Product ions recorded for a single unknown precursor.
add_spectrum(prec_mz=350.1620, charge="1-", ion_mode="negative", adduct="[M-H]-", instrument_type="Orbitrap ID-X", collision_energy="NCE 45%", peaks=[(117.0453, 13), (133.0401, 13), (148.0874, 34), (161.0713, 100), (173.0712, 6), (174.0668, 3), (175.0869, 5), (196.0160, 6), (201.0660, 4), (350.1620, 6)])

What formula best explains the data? C19H21N5O2
Structure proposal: CCn1c(=O)n(CC(=O)Nc2cnc(CC3CC3)nc2)c2ccccc21
